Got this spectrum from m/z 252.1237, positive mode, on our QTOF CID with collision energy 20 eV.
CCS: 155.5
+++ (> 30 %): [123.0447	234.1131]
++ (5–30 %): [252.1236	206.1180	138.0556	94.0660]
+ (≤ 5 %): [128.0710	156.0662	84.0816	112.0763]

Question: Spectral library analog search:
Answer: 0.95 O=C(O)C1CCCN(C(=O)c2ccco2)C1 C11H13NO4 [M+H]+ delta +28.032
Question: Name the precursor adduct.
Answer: [M+H]+
Question: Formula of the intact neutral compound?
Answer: C13H17NO4
Question: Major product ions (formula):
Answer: 234.1131 C13H16NO3+, 206.1180 C12H16NO2+, 138.0556 C7H8NO2+, 123.0447 C7H7O2+, 94.0660 C6H8N+
Question: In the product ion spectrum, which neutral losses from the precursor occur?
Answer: H2O (water) to 234.1131; CH2O2 (formic acid (or H2O + CO)) to 206.1180
Question: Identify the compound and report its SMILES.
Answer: CCc1ccc(C(=O)N2CCCC(C(=O)O)C2)o1
